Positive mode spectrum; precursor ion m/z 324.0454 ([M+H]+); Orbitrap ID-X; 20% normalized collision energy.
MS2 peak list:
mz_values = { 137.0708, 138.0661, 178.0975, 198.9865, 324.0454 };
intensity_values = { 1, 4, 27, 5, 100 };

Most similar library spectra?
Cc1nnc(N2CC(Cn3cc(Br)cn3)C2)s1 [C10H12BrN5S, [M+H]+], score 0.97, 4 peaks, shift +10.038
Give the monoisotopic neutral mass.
323.0382
Candidate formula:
C12H14BrN5O
Annotate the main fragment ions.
198.9865 C7H8BrN2+, 178.0975 C9H12N3O+, 138.0661 C6H8N3O+
Propose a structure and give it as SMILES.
Brc1cnn(CC2CN(c3cc(OC)ncn3)C2)c1
